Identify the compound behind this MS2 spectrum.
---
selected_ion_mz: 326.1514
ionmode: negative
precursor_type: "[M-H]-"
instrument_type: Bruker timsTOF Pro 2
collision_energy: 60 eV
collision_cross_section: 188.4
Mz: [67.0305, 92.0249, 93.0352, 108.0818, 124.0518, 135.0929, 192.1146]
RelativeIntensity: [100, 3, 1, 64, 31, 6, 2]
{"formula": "C18H21N3O3", "smiles": "c1(C(=O)O)ccc(CN(C)C(=O)c2ccnn2C2CCCC2)cc1"}
